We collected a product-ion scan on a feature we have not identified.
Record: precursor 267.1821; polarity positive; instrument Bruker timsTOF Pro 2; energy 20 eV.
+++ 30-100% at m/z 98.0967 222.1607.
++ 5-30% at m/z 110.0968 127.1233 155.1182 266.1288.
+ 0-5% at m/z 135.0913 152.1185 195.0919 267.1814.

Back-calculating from [M+H]+, 267.1821 - 1.0073 yields a neutral mass of 266.1748 Da.
6 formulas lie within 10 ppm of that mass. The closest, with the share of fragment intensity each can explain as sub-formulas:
C13H22N4O2 +2.1 ppm, 96%
C10H23FN4O3 -2.2 ppm, 36%
C11H27N2O3P -4.2 ppm, 36%
C8H23ClN8 +5.3 ppm, 36%
C12H26O6 +7.1 ppm, 0%
Evidence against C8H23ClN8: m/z 222.1607 is matched only by C12H20N3O+ from C13H22N4O2.
Scoring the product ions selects C13H22N4O2 (mass error +2.1 ppm, RDBE 5).
Identify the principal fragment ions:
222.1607 C12H20N3O+, loss of formamide (or NH3 + CO) (CH3NO)
155.1182 C8H15N2O+, loss of C5H8N2O
127.1233 C7H15N2+, loss of C6H8N2O2
110.0968 C7H12N+, loss of C6H11N3O2
98.0967 C6H12N+, loss of C7H11N3O2
Compound: CCCc1nc(CN(C)C2(C(N)=O)CCCC2)no1; Formula: C13H22N4O2
